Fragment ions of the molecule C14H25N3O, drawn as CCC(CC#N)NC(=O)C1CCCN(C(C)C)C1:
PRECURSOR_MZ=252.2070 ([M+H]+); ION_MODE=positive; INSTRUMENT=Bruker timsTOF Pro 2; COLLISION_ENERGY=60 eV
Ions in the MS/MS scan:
82.0657 (215) C5H8N+
84.0816 (999) C5H10N+
86.0975 (24) C5H12N+
100.0768 (96) C5H10NO+
110.0591 (25)
110.0977 (41) C7H12N+
111.0932 (21) C6H11N2+
124.1122 (20) C8H14N+
126.1295 (57) C8H16N+
137.1086 (25) C8H13N2+
Collision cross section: 162.1
